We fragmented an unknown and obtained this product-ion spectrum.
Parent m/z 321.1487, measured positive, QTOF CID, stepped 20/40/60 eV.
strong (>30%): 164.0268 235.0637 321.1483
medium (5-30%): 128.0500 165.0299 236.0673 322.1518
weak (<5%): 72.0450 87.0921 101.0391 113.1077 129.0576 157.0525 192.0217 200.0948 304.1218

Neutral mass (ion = [M+H]+): 321.1487 - 1.0073 = 320.1414 Da.
44 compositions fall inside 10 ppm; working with C16H21ClN4O (+3.2 ppm; RDBE 8).
The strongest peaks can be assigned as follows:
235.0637 C12H12ClN2O+, loss of C4H10N2
164.0268 C9H7ClN+, loss of C7H15N3O
129.0576 C9H7N+, loss of C7H15ClN3O
128.0500 C9H6N+, loss of C7H16ClN3O
It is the C16H21ClN4O compound drawn as O=C(Cc1c[nH]c2cc(Cl)ccc12)NCCN1CCNCC1.
